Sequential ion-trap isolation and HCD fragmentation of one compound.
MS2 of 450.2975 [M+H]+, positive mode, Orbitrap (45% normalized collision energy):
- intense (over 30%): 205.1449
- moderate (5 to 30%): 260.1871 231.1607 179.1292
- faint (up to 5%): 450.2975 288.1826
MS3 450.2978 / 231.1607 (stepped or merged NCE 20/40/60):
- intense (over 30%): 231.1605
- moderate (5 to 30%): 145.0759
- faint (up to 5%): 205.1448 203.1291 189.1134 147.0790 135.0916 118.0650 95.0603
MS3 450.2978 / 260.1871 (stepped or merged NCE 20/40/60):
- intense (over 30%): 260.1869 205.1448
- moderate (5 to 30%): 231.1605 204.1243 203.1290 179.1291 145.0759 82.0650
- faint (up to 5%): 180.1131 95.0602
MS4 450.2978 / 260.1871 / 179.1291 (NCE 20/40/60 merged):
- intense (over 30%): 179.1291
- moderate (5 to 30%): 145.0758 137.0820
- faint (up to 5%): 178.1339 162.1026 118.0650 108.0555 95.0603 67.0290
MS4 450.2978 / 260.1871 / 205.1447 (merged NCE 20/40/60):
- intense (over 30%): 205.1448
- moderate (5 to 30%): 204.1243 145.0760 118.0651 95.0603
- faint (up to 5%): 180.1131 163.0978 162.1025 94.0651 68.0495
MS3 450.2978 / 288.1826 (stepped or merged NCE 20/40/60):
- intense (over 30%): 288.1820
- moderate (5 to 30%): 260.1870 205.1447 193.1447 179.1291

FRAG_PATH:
C25H36N7O+, minus C12H17N3O gives C13H19N4+
C25H36N7O+, minus C11H14N2O gives C14H22N5+, minus C5H7N gives C9H15N4+
C25H36N7O+, minus C11H14N2O gives C14H22N5+, minus C3H5N gives C11H17N4+
C25H36N7O+, minus C10H14N2 gives C15H22N5O+
Elemental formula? C25H35N7O
Which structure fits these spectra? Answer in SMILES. Cc1cc(N2CCCC2)nc(N2CCN(CC(=O)N3CCN(c4ccccc4)CC3)CC2)n1
